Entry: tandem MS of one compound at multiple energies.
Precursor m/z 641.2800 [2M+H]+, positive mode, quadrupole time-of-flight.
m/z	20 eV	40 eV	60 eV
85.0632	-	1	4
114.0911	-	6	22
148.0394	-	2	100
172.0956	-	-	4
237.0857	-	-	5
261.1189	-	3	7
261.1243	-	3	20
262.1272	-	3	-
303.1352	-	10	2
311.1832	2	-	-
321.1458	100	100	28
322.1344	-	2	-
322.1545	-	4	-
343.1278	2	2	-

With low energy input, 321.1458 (C16H21N2O5+) is the prominent product ion; with high energy input, 148.0394 (C8H6NO2+) is.
{"formula": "C16H20N2O5", "smiles": "NC(=O)c1cccc(C(=O)N(CCC(=O)O)CC2CCCO2)c1"}
